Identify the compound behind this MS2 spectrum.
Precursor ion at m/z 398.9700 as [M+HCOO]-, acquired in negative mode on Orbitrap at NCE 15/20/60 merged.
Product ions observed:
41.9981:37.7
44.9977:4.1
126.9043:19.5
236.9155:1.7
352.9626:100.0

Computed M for [M+HCOO]-: 398.9700 - 44.9982 = 353.9718
Elemental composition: C9H11IN2O5, +1.5 ppm, RDBE 5.
How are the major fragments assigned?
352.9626 C9H10IN2O5-, loss of formic acid from the adduct (CH2O2)
126.9043 I-, loss of C10H12N2O7; iodide
41.9981 CNO-, loss of C9H12INO6; cyanate
What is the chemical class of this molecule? Pyrimidine 2-deoxyribonucleosides
Identified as idoxuridine (C9H11IN2O5); SMILES: O=c1[nH]c(=O)n(C2CC(O)C(CO)O2)cc1I
